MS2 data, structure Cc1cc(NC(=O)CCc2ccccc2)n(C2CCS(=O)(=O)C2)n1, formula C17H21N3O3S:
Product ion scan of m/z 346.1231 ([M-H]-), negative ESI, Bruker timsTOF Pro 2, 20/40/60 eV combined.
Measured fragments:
- intense (above 30% of base peak): 96.0572; 228.1145
- moderate (5-30%): 131.0506
- faint (below 5%): 103.0563
